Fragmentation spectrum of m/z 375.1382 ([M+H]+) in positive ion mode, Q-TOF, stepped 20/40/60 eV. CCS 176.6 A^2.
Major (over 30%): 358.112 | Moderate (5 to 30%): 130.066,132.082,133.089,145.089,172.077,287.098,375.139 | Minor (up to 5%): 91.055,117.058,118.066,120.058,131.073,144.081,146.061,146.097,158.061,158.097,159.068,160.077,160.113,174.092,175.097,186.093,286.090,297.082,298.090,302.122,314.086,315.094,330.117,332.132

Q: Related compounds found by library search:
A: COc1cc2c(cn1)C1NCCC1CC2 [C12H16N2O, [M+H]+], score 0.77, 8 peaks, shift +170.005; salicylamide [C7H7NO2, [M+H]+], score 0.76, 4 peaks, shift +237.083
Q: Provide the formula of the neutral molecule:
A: C19H22N2O4S
Q: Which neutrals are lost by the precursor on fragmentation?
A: H3N (ammonia) to 358.112
Q: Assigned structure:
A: CS(=O)(=O)c1cccc(OCCN2CCCc3c(C(N)=O)cccc32)c1
Q: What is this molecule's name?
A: 1-[2-(3-methanesulfonylphenoxy)ethyl]-1,2,3,4-tetrahydroquinoline-5-carboxamide
